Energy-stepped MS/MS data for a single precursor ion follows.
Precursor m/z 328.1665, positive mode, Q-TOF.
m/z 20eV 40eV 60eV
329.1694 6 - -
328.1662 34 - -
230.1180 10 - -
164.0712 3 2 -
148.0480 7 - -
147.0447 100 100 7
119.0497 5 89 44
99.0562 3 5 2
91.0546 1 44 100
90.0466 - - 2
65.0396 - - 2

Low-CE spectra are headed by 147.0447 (C9H7O2+); high-CE spectra are headed by 91.0546 (C7H7+).
ADDUCT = [M+H]+
FORMULA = C18H21N3O3
SMILES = Cn1cc(OC2CCCC2NC(=O)c2ccc3c(c2)COC3)cn1
